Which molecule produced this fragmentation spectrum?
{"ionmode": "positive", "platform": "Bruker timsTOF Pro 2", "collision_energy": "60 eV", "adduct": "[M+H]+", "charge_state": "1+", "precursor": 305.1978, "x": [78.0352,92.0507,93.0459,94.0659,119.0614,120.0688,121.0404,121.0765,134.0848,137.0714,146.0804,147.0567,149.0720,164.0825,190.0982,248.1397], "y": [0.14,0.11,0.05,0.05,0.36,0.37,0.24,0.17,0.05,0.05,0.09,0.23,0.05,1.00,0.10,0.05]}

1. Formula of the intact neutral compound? C16H24N4O2
2. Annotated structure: c1c(C(=O)NC2CCCOC2)ccnc1N1CCN(C)CC1
3. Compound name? 2-(4-methylpiperazin-1-yl)-N-(oxan-3-yl)pyridine-4-carboxamide
